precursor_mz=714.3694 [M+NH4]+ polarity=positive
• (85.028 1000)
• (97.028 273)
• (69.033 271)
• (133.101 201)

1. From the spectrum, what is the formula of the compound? C35H52O14
2. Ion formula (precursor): C35H56NO14+
3. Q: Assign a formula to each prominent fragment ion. 97.028 C5H5O2+; 85.028 C4H5O2+; 69.033 C4H5O+
4. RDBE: 10
5. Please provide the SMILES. CC12CCC(OC3OC(CO)C(O)C(OC4OC(CO)C(O)C(O)C4O)C3O)CC1=CCC1C2CCC2(C)C(=C3COC(=O)C3)CCC12O
6. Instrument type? Orbitrap ID-X
7. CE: NCE 60
